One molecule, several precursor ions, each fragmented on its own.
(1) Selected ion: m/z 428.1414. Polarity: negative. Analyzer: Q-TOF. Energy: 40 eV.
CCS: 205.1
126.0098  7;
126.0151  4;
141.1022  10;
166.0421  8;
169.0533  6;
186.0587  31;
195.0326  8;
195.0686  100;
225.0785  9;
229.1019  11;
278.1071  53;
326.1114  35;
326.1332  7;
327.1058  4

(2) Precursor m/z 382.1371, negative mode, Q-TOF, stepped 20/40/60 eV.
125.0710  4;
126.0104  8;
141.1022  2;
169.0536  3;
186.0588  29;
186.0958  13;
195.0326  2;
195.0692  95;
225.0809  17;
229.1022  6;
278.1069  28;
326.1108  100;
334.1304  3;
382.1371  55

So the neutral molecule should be 383.1432 from 428.1414 as [M+HCOO]-; 383.1444 from 382.1371 as [M-H]-.
Q: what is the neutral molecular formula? C18H26ClN3O2S. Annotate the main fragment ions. from the [M-H]- precursor, 326.1108 C15H21ClN3OS-, 278.1069 C14H17ClN3O-, 195.0692 C10H12ClN2-, 186.0958 C9H16NOS-, 186.0588 C8H12NO2S-. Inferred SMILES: CCC(=O)NC(CCSC)C(=O)N1CCN(c2cccc(Cl)c2)CC1.
